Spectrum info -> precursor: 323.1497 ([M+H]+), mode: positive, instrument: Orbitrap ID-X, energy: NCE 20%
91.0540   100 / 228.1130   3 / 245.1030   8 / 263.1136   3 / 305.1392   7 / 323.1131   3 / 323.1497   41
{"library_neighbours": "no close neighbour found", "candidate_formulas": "C14H23FO7 (-1.1 ppm), C18H18N4O2 (-1.7 ppm), C15H24F2O3S (+3.1 ppm), C12H24Cl2N6 (-4.7 ppm); 20 CHNOPSFCl formulas within 5 ppm", "formula": "C18H18N4O2", "fragments": "305.1392 C18H17N4O+; 245.1030 C12H13N4O2+; 91.0540 C7H7+", "diagnostic_ions": "91.0540 = benzyl/tropylium", "smiles": "O=C1CC(Cn2ccn3nccc3c2=O)CN1Cc1ccccc1"}
